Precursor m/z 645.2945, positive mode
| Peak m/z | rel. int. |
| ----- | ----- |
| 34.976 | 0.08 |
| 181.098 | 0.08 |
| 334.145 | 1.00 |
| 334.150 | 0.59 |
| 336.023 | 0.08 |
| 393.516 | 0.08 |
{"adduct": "[2M+Na]+", "formula": "C16H22FNO4", "instrument": "Bruker timsTOF Pro 2", "collision_energy": "40 eV", "ccs": "231.3"}
